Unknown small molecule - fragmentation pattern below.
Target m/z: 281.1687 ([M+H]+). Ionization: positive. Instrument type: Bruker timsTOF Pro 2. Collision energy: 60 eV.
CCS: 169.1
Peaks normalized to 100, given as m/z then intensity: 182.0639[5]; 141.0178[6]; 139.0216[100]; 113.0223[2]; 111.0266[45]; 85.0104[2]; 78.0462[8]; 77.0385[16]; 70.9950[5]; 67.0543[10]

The [M+H]+ assignment implies a neutral mass of 281.1687 - 1.0073 = 280.1614 Da.
We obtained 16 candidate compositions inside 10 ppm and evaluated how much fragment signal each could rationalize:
C15H24N2OS +1.7 ppm, 96%
C10H19F3N6 -3.2 ppm, 62%
C12H22F2N2O3 +5.6 ppm, 84%
C8H21FN8S +7.3 ppm, 88%
C17H22F2O -8.7 ppm, 18%
Final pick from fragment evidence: C15H24N2OS, at +1.7 ppm, RDBE 5.
Working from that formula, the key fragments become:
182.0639 C9H12NOS+, loss of C6H13N
139.0216 C7H7OS+, loss of C8H18N2
111.0266 C6H7S+, loss of C9H18N2O
78.0462 C6H6+, loss of C9H19N2OS
77.0385 C6H5+, loss of C9H20N2OS
67.0543 C5H7+, loss of C10H18N2OS
Suggested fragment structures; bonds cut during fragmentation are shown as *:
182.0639 *CCNC(=O)c1cc(C)sc1C
139.0216 *C(=O)c1cc(C)sc1C
111.0266 *c1cc(C)sc1C
Output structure c1(C)cc(C(=O)NCCN2CCCC(C)C2)c(C)s1, formula C15H24N2OS.
